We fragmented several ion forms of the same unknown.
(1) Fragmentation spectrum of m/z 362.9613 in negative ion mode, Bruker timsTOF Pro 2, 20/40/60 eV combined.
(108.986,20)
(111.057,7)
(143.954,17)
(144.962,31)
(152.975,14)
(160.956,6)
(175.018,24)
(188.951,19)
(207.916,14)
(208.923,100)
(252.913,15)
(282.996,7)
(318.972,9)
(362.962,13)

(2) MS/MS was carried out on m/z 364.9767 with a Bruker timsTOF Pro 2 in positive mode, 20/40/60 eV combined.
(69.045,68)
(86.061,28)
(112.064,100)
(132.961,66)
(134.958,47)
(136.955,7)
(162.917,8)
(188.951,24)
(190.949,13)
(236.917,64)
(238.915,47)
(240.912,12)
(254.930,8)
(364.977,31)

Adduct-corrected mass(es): 363.9686 from 362.9613 as [M-H]-; 363.9694 from 364.9767 as [M+H]+.
formula: C12H10Cl2N2O5S
fragments: from the [M+H]+ precursor, 236.917 C7H3Cl2O3S+; 188.951 C7H3Cl2O2+; 162.917 C5HCl2S+; 112.064 C5H8N2O+; 69.045 C3H5N2+
smiles: Cc1noc(C)c1NS(=O)(=O)c1cc(C(=O)O)cc(Cl)c1Cl
